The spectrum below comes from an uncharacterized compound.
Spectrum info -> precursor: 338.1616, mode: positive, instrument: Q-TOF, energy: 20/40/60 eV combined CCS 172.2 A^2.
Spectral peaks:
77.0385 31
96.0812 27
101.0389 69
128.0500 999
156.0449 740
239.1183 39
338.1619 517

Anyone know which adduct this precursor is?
[M+H]+
Monoisotopic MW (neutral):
337.1539
Formula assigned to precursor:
C18H20N5O2+
Fragment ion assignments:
239.1183 C15H15N2O+; 156.0449 C10H6NO+; 128.0500 C9H6N+; 77.0385 C6H5+
Determine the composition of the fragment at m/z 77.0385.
C6H5+
Precursor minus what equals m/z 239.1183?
C3H5N3O
Marker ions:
77.0385 = phenyl
What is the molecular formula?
C18H19N5O2
Unsaturation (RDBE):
12
Identify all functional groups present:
amide, alcohol, benzene ring, pyridine, piperidine
Structure, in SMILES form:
O=C(c1cncc2ccccc12)N1CCCC(O)(Cn2ccnn2)C1
